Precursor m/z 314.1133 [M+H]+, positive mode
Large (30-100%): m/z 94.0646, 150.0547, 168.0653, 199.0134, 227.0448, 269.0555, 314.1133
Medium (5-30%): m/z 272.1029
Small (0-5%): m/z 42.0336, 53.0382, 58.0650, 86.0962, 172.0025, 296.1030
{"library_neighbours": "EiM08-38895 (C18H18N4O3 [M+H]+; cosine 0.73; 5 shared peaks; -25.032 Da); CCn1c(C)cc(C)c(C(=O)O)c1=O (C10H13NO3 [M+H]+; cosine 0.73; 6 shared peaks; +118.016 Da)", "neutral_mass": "313.1063", "formula": "C16H15N3O4", "rdbe": "11", "smiles": "Cc1cc(C)c(C(=O)Nc2ccc3c(c2)NC(=O)CO3)c(=O)[nH]1", "instrument": "Orbitrap ID-X", "collision_energy": "NCE 15/20/30/60 merged"}
